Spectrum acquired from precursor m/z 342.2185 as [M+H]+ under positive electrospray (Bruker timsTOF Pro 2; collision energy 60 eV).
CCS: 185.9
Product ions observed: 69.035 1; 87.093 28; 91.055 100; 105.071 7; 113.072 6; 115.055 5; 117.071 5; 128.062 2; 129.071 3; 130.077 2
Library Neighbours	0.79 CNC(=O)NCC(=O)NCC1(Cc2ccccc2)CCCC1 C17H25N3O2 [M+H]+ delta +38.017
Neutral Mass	341.2103
Candidate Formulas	C15H30F3N3S (-0.1 ppm), C18H32NO3P (-2.2 ppm), C20H27N3O2 (+2.6 ppm), C16H33ClFNO3 (-6.1 ppm), C13H32N3O5P (+9.6 ppm); 29 CHNOPSFCl formulas within 10 ppm
Formula	C20H27N3O2
Fragments	105.071 C8H9+, 91.055 C7H7+, 87.093 C4H11N2+
Rdbe	9
Smiles	O=C(NC(Cc1ccccc1)C1CC1)N1CCN(C(=O)C2CC2)CC1
Name	4-cyclopropanecarbonyl-N-(1-cyclopropyl-2-phenylethyl)piperazine-1-carboxamide
